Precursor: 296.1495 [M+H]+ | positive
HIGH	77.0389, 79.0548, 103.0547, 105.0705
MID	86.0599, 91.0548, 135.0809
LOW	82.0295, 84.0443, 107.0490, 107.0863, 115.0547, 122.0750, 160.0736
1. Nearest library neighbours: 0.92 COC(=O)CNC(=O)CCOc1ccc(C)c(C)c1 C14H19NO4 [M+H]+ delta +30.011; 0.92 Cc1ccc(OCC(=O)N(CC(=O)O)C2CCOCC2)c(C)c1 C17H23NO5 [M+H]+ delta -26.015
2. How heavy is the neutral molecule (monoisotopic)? 295.1420
3. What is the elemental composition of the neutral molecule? C15H21NO5
4. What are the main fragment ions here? 135.0809 C9H11O+, 115.0547 C9H7+, 105.0705 C8H9+, 103.0547 C8H7+, 91.0548 C7H7+, 86.0599 C4H8NO+, 79.0548 C6H7+, 77.0389 C6H5+
5. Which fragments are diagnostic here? 77.0389 = phenyl
6. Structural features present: ester, amide, alcohol, methoxy, benzene ring
7. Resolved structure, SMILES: COC(=O)C(C)(O)CNC(=O)COc1cc(C)ccc1C
8. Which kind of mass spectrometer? Bruker timsTOF Pro 2
9. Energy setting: 60 eV
10. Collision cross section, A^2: 169.1
